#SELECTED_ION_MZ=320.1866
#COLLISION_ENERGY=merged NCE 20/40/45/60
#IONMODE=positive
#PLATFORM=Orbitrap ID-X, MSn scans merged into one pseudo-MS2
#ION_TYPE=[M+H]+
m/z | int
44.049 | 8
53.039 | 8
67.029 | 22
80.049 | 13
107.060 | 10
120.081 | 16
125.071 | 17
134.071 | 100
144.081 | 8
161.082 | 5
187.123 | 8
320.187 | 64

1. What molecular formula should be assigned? C19H21N5
2. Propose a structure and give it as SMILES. n1ccc2ccccc2c1N1CCN(c2cc(C)nc(C)n2)CC1
